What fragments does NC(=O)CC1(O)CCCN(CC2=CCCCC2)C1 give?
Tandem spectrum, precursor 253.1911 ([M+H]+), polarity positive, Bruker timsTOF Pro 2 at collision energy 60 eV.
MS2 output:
BIG PEAKS [>30%]: 96.0815 [C6H10N+] | MID-SIZE PEAKS [5-30%]: 77.0391 [C6H5+]; 79.0546 [C6H7+]; 80.0499 [C5H6N+]; 81.0576 [C5H7N+]; 91.0546 [C7H7+]; 93.0702 [C7H9+]; 95.0858 [C7H11+]
